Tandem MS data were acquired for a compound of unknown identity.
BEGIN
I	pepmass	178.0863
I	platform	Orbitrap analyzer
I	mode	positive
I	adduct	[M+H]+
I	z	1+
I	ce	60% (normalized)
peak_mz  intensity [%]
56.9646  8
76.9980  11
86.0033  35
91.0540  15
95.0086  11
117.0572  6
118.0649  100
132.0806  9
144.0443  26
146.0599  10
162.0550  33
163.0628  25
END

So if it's [M+H]+, the molecule itself is 178.0863 - 1.0073 = 177.0790 Da.
Lone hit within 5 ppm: C10H11NO2; error +0.3 ppm; RDBE 6.
Annotated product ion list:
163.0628 C9H9NO2+, loss of a methyl radical (CH3)
162.0550 C9H8NO2+, loss of CH4
144.0443 C9H6NO+, loss of CH6O
118.0649 C8H8N+, loss of C2H4O2
91.0540 C7H7+, loss of C3H5NO2; benzyl/tropylium
Fragment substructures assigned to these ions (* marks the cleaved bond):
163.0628 *N1CCc2cc(C(=O)O)ccc21
162.0550 *N1CCc2cc(C(=O)O)ccc21
144.0443 *C(=O)c1ccc2c(c1)CCN2*
118.0649 *c1ccc2c(c1)CCN2*
Verdict: CN1CCc2cc(C(=O)O)ccc21 (formula C10H11NO2).
